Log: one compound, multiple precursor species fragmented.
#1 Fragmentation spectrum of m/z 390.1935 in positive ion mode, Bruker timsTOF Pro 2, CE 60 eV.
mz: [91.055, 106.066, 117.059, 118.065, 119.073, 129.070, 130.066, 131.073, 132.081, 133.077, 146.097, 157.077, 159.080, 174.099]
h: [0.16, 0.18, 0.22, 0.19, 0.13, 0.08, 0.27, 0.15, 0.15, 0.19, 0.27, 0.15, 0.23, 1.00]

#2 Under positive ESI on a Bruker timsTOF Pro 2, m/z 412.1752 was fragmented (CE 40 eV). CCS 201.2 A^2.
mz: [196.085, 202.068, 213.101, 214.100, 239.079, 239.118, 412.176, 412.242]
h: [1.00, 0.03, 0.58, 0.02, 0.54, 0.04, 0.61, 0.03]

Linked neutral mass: 389.1862 from 390.1935 as [M+H]+; 389.1860 from 412.1752 as [M+Na]+
What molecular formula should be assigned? C22H23N5O2
What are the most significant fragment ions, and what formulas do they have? from the [M+Na]+ precursor, 239.079 C12H12N2NaO2+, 196.085 C10H11N3Na+
Compound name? 3-(1-methyl-4-phenyl-1H-pyrazol-3-yl)-1-{[3-(2-oxopyrrolidin-1-yl)phenyl]methyl}urea
Report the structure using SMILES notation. Cn1cc(-c2ccccc2)c(NC(=O)NCc2cccc(N3CCCC3=O)c2)n1
